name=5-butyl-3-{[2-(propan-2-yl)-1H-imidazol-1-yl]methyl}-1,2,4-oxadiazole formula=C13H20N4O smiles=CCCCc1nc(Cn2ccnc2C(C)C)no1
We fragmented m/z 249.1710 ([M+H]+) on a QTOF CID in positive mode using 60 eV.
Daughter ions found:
Dominant (over 30%): 81.0453, 95.0609, 107.0609, 109.0762, 121.0764, 134.0717 | Intermediate (5 to 30%): 69.0455, 106.0529, 107.0483, 108.0561, 108.0685, 111.0921, 123.0923, 135.0801, 150.1031, 161.0462
CCS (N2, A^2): 162.8
